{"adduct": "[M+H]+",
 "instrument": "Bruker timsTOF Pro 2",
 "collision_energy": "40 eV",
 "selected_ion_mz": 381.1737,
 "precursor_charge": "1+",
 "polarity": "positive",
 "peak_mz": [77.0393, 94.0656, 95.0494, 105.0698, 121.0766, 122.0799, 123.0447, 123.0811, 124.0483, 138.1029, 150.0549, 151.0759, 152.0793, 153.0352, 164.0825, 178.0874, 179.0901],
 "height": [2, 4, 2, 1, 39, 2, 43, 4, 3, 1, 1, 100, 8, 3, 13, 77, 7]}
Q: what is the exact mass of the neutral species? 380.1660
Neutral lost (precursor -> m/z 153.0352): C10H17FN4O
Formula: C18H22F2N4O3
Hydrogen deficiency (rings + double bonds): 9
Functional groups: urea; benzene ring; pyrazole
Tentative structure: CCOc1cccc(CNC(=O)NC2CCc3[nH]ncc3C2)c1OC(F)F
